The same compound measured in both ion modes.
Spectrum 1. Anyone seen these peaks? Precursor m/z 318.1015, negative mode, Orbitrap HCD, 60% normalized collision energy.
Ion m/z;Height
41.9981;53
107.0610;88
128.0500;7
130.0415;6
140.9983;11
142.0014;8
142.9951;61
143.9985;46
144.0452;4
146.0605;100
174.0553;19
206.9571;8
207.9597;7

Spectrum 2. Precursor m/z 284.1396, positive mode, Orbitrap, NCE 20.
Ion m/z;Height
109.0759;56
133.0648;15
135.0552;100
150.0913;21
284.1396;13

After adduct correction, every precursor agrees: 283.1321 from 318.1015 as [M+Cl]-, 283.1323 from 284.1396 as [M+H]+.
Question: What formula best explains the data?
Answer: C16H17N3O2
Question: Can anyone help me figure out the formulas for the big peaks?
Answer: from the [M+H]+ precursor, 150.0913 C9H12NO+; 135.0552 C7H7N2O+; 133.0648 C9H9O+; 109.0759 C6H9N2+
Question: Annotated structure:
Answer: c1cc(NC(=O)NC2c3ccccc3CC2O)c(C)cn1
